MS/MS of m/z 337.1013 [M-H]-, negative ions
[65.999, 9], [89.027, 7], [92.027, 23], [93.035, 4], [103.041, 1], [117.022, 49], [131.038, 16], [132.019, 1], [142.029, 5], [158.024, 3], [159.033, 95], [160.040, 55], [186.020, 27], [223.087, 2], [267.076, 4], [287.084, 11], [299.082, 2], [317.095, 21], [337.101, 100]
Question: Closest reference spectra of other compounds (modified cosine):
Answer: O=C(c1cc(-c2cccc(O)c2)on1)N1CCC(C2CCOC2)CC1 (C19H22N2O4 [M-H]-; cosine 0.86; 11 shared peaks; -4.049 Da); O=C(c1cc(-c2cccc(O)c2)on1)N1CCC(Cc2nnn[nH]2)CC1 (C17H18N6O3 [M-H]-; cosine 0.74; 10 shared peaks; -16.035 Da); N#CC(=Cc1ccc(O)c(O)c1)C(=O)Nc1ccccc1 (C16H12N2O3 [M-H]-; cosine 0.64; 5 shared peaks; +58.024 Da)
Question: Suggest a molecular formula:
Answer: C16H16F2N2O4
Question: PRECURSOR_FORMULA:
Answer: C16H15F2N2O4-
Question: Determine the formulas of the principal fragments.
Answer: 186.020 C10H4NO3-, 160.040 C9H6NO2-, 92.027 C6H4O-
Question: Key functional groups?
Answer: amide, phenol, alcohol, benzene ring, piperidine
Question: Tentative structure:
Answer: O=C(c1cc(-c2cccc(O)c2)on1)N1CCC(F)(F)C(CO)C1
Question: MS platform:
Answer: Bruker timsTOF Pro 2
Question: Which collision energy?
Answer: stepped 20/40/60 eV
Question: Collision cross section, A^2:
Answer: 181.1
